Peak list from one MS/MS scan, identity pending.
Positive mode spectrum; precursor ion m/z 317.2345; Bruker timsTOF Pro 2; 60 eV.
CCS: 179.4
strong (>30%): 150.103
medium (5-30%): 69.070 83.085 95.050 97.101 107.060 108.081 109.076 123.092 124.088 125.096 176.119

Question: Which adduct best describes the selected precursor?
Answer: [M+H]+
Question: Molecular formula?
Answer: C18H28N4O
Question: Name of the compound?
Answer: 4,6-dimethyl-2-[4-(2,2,3,3-tetramethylcyclopropanecarbonyl)piperazin-1-yl]pyrimidine
Question: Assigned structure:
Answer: N1(C(=O)C2C(C)(C)C2(C)C)CCN(c2nc(C)cc(C)n2)CC1
